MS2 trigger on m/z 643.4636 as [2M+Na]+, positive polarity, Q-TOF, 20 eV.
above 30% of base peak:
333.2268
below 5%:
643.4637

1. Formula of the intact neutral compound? C16H30N4O2
2. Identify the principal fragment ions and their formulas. 333.2268 C16H30N4NaO2+
